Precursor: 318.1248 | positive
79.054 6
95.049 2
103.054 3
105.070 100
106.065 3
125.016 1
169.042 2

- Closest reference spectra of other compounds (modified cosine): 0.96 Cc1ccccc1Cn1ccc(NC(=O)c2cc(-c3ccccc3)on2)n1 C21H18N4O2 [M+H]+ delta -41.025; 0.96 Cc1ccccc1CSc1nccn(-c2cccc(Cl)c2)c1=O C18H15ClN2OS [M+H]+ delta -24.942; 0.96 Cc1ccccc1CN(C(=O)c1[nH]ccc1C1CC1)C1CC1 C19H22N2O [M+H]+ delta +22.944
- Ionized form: [M+H]+
- Which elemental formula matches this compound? C18H20ClNO2
- Which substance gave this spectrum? 2-(4-chloro-2-methylphenoxy)-N-(4-methylbenzyl)propanamide
- What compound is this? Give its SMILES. Cc1ccc(CNC(=O)C(C)Oc2ccc(Cl)cc2C)cc1
- Which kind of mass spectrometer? Orbitrap ID-X
- Which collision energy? NCE 60
